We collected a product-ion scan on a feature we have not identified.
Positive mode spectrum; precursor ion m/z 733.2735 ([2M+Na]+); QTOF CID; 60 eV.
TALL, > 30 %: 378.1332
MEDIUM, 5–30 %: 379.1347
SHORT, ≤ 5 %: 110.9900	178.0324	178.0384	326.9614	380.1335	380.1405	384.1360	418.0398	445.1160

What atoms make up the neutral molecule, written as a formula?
C20H21NO5
Notes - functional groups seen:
ester; amide; methoxy; benzene ring
Canonical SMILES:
COC(=O)c1ccc(CN(C)C(=O)CCc2ccc3c(c2)OCO3)cc1
